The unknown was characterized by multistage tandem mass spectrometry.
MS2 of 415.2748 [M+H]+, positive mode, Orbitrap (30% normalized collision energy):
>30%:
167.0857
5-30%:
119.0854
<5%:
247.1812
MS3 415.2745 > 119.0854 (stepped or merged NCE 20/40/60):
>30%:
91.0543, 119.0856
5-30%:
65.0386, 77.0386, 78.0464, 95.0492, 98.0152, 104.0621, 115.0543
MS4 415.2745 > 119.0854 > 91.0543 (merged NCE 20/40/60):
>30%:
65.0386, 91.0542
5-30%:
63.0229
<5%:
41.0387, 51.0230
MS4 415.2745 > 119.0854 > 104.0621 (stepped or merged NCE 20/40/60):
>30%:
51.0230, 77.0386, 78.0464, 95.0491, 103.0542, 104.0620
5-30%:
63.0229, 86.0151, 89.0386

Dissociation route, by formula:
C28H35N2O+ -(C19H24N2O)-> C9H11+ -(C2H4)-> C7H7+
C28H35N2O+ -(C19H24N2O)-> C9H11+ -(CH3)-> C8H8+
Question: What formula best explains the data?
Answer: C28H34N2O
Question: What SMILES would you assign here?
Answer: C(CCc1ccccc1)N1CCN(CCOC(c2ccccc2)c2ccccc2)CC1
